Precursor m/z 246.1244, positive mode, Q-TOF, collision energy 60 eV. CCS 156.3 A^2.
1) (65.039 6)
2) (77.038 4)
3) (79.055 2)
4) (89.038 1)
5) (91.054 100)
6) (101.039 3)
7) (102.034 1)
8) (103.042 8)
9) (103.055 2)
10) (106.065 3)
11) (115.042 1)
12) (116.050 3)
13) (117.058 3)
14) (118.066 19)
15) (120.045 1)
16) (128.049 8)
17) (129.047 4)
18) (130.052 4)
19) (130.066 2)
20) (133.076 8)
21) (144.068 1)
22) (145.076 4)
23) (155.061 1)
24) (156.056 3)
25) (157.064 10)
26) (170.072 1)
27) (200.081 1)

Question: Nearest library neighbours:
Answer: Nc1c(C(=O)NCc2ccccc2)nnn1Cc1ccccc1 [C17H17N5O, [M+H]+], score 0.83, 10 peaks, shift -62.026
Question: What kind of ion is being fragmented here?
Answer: [M+H]+
Question: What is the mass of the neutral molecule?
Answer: 245.1164
Question: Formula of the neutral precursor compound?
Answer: C13H15N3O2
Question: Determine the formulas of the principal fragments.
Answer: 156.056 C9H6N3+; 91.054 C7H7+; 77.038 C6H5+
Question: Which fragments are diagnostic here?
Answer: 77.038 = phenyl
Question: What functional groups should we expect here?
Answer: ester; benzene ring; imidazole
Question: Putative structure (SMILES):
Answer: CCOC(=O)c1ncn(-c2ccc(C)cc2)c1N
